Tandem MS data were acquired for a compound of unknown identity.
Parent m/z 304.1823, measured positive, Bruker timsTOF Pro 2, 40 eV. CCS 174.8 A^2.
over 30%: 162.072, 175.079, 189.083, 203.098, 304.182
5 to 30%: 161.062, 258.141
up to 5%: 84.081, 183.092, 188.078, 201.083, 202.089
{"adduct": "[M+H]+", "formula": "C17H22FN3O", "smiles": "Cc1cc(N2CCN(CC(C)O)CC2)c2cc(F)ccc2n1", "name": "(2S)-1-[4-(6-fluoro-2-methylquinolin-4-yl)piperazin-1-yl]propan-2-ol"}
